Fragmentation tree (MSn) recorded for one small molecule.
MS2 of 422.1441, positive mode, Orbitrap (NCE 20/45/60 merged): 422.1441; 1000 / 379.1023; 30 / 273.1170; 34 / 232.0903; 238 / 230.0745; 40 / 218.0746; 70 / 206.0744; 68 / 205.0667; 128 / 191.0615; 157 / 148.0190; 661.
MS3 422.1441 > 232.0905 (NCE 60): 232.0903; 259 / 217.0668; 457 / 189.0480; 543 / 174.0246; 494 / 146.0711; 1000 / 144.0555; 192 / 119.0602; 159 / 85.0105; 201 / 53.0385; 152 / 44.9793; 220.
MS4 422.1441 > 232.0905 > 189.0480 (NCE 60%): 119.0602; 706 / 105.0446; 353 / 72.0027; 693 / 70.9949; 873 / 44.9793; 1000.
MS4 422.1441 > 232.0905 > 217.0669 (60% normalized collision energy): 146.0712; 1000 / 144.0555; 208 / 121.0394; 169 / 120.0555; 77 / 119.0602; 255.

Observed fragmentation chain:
C22H21FN5OS+ -(C10H7FN2O)-> C12H14N3S+ -(C2H5N)-> C10H9N2S+
C22H21FN5OS+ -(C10H7FN2O)-> C12H14N3S+ -(CH3)-> C11H11N3S+
{"adduct": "[M+H]+", "formula": "C22H20FN5OS", "smiles": "CCc1csc(-c2ccc(N3CCN(C(=O)c4ccc(C#N)cc4F)CC3)nc2)n1", "name": "4-({4-[5-(4-ETHYL-1,3-THIAZOL-2-YL)-2-PYRIDYL]PIPERAZINO}CARBONYL)-3-FLUOROBENZONITRILE"}
